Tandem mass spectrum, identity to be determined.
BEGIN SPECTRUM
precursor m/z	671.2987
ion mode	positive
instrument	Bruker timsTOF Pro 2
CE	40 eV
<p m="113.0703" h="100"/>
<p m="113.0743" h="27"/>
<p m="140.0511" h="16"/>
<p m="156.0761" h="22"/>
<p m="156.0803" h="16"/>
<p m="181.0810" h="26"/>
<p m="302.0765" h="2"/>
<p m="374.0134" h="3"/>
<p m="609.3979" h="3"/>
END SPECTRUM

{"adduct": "[2M+H]+", "formula": "C17H19F2N3O2", "smiles": "Cc1cc(CNC(=O)NC2(c3ccc(F)cc3F)CCCC2)no1", "name": "1-[1-(2,4-difluorophenyl)cyclopentyl]-3-[(5-methyl-1,2-oxazol-3-yl)methyl]urea"}
